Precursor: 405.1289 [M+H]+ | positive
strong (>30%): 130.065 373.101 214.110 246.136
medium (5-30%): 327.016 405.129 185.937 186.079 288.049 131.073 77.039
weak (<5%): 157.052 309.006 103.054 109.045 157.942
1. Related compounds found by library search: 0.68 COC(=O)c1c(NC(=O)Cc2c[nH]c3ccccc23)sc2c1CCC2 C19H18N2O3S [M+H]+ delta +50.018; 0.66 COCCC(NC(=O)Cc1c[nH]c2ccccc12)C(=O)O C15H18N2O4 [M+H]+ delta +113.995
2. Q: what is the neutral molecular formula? C20H21FN2O4S
3. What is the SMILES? COCCCNC(=O)Cn1cc(S(=O)(=O)c2ccc(F)cc2)c2ccccc21
4. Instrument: Orbitrap ID-X, MSn scans merged into one pseudo-MS2
5. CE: merged NCE 15/20/40/60
